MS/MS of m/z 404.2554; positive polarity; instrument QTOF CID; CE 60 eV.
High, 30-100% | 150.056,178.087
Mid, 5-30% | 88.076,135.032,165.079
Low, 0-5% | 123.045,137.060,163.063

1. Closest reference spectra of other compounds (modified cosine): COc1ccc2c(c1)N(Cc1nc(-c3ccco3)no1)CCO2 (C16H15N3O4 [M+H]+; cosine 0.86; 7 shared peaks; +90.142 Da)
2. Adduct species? [M+H]+
3. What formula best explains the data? C22H33N3O4
4. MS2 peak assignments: 178.087 C10H12NO2+, 165.079 C9H11NO2+, 150.056 C8H8NO2+, 135.032 C7H5NO2+, 88.076 C4H10NO+
5. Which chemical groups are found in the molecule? amide, methoxy, tertiary amine, aniline nitrogen, benzene ring, morpholine
6. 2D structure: c12cc(OC)ccc1OCCN2CC(=O)NCC1(N2CCOCC2)CCCCC1
7. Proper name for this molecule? 2-(6-methoxy-3,4-dihydro-2H-1,4-benzoxazin-4-yl)-N-{[1-(morpholin-4-yl)cyclohexyl]methyl}acetamide
